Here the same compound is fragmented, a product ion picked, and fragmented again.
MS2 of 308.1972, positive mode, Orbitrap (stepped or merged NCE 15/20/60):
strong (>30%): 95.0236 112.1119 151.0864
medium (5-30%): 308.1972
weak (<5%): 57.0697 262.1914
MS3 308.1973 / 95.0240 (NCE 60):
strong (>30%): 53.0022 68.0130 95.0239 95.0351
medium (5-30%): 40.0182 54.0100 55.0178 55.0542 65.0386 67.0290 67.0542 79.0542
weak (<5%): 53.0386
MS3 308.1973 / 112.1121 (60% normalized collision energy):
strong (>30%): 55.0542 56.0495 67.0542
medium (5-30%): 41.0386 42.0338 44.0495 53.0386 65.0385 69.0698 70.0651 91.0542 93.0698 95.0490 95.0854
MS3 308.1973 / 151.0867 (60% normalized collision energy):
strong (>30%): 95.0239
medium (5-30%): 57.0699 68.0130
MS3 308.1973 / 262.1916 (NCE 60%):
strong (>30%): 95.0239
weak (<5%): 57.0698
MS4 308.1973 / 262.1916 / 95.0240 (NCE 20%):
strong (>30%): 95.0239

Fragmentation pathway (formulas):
C16H26N3O3+, minus C12H23NO2 gives C4H3N2O+
C16H26N3O3+, minus C9H12N2O3 gives C7H14N+
C16H26N3O3+, minus C8H15NO2 gives C8H11N2O+
C16H26N3O3+, minus CH2O2 gives C15H24N3O+, minus C11H21N gives C4H3N2O+
ADDUCT	[M+H]+
FORMULA	C16H25N3O3
SMILES	CC(C)(C)n1cc(C(=O)NC2(C(=O)O)CCCCCC2)cn1
